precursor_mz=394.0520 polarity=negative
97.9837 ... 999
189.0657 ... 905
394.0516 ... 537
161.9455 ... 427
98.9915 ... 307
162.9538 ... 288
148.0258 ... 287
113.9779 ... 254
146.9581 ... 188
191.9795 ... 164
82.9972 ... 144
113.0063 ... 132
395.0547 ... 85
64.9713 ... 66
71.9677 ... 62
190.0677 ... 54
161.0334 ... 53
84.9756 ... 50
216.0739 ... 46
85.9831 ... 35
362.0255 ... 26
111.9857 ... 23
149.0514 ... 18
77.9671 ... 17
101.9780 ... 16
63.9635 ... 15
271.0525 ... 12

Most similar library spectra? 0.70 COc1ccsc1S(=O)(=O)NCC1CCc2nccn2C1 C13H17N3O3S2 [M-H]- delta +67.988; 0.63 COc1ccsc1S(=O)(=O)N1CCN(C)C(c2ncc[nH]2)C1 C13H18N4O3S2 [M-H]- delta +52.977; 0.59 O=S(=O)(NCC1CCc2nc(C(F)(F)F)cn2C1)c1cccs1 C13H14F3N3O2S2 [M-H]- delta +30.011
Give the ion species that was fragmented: [M-H]-
Monoisotopic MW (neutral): 395.0585
Formula: C14H16F3N3O3S2
Which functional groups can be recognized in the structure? methoxy; sulfonamide; thiophene; imidazole; trifluoromethyl
Identify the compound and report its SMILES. COc1ccsc1S(=O)(=O)NCC1CCc2nc(C(F)(F)F)cn2C1
Instrument: Bruker timsTOF Pro 2
Collision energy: 40 eV
CCS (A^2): 185.1
